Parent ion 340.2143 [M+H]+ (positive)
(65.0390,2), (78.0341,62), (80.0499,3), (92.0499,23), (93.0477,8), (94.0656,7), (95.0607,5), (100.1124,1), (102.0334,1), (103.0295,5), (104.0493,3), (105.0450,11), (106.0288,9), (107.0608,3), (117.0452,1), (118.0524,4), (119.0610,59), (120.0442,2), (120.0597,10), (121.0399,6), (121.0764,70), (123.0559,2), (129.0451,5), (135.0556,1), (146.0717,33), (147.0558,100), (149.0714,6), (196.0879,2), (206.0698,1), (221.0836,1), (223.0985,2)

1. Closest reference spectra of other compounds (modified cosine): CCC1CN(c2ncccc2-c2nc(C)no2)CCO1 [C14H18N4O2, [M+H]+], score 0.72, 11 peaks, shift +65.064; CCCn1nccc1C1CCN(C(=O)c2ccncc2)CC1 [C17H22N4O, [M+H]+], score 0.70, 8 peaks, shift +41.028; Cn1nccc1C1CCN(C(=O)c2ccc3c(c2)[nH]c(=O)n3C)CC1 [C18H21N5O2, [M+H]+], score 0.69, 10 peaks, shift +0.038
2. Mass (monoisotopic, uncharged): 339.2059
3. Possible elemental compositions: C15H33NO5S (-2.7 ppm), C19H25N5O (+3.3 ppm), C19H33NS2 (+4.7 ppm), C11H29N7O3S (+5.2 ppm), C18H29NO5 (+7.2 ppm); 20 CHNOPSFCl formulas within 10 ppm
4. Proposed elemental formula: C19H25N5O
5. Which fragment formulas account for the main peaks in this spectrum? 147.0558 C8H7N2O+; 121.0764 C7H9N2+; 78.0341 C5H4N+
6. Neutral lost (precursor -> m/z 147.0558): C11H19N3
7. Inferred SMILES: C1CC(C)CCN1C(=O)c1cccnc1NCCNc1ccccn1
8. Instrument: Bruker timsTOF Pro 2
9. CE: 60 eV
10. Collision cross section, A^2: 184.5
